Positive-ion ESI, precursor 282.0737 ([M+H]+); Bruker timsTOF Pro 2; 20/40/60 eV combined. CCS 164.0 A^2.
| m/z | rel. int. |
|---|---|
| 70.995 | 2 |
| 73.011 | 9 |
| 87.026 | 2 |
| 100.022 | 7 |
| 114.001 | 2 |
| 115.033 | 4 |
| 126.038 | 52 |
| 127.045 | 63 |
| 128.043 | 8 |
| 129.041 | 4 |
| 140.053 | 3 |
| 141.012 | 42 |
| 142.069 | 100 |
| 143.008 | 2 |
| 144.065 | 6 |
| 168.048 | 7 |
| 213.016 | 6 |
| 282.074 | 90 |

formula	C12H15N3OS2
precursor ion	C12H16N3OS2+
groups	amide, thiazole
smiles	c1(NC(=O)c2sc(C(C)C)nc2C)ncc(C)s1
